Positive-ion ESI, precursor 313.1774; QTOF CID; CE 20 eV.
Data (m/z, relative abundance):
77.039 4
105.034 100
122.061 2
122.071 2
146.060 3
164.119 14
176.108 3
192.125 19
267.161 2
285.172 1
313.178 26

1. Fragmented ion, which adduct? [M+H]+
2. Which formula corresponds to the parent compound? C16H20N6O
3. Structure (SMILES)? CC(C)C(NC(=O)c1ccccc1)c1nnn(CCCC#N)n1
